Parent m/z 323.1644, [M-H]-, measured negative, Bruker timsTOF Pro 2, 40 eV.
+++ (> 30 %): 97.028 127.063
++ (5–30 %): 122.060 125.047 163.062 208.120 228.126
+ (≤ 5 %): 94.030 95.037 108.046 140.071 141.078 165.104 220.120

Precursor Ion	C14H20FN6O2-
Formula	C14H21FN6O2
Smiles	Cc1cc(CN2CC(F)CC2CN(C)Cc2nc(=O)[nH][nH]2)on1
